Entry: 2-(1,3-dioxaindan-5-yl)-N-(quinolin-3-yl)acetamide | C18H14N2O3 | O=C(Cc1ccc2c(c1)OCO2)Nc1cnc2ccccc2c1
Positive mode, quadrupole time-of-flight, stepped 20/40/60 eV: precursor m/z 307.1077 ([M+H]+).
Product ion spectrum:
Faint [<5%] at m/z 91.0546 / 116.0497 / 117.0574 / 128.0497.
Moderate [5-30%] at m/z 118.0655 / 135.0447 / 145.0767.
Intense [>30%] at m/z 171.0561 / 307.1099.
Collision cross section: 175.9
